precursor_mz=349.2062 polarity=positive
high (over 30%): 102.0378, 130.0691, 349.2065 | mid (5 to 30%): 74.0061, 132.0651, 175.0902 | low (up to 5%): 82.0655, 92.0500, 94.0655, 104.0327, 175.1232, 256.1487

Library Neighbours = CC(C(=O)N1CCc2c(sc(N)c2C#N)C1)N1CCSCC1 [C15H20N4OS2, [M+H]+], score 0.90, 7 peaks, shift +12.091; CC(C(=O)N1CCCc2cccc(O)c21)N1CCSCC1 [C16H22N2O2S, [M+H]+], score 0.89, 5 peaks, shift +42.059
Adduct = [M+H]+
Neutral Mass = 348.1984
Formula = C18H28N4OS
Fragments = 175.0902 C7H15N2OS+, 130.0691 C6H12NS+, 102.0378 C4H8NS+, 94.0655 C6H8N+, 92.0500 C6H6N+, 74.0061 C2H4NS+
Rdbe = 7
Name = N-{1-[(pyridin-3-yl)methyl]piperidin-4-yl}-2-(thiomorpholin-4-yl)propanamide
Smiles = CC(C(=O)NC1CCN(Cc2cccnc2)CC1)N1CCSCC1
Instrument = Bruker timsTOF Pro 2
Collision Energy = stepped 20/40/60 eV
Ccs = 187.7
